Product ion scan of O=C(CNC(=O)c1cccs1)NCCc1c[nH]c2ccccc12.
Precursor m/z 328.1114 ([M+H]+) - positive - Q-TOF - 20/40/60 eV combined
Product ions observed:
144.081, int 100 "C10H10N+"
110.990, int 48 "C5H3OS+"
161.108, int 10 "C10H13N2+"
168.012, int 9 "C7H6NO2S+"
143.074, int 6 "C10H9N+"
140.017, int 6 "C6H6NOS+"
117.070, int 5
127.055, int 3 "C10H7+"
115.055, int 3 "C9H7+"
